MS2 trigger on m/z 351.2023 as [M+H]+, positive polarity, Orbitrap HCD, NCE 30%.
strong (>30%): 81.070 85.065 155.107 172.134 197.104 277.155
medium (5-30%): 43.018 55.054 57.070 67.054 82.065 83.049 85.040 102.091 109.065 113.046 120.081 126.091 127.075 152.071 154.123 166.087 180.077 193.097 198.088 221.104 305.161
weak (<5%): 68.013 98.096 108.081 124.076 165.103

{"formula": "C17H26N4O4", "smiles": "CCOC(=O)C1CCC(NC(=O)c2cn(C3CCOCC3)nn2)CC1"}
